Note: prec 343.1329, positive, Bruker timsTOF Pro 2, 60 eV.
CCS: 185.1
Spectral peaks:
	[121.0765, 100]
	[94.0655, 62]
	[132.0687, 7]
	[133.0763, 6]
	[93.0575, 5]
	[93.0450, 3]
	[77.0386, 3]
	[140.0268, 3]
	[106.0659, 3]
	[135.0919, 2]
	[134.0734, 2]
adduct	[M+H]+
neutral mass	342.1247
fragments	133.0763 C8H9N2+, 132.0687 C8H8N2+, 121.0765 C7H9N2+, 94.0655 C6H8N+, 93.0575 C6H7N+
diagnostic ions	77.0386 = phenyl
formula	C18H19ClN4O
smiles	Nc1ccnc2c1CN(C1CCN(c3ccc(Cl)cc3)C1=O)CC2
name	3-(4-amino-5,6,7,8-tetrahydro-1,6-naphthyridin-6-yl)-1-(4-chlorophenyl)pyrrolidin-2-one
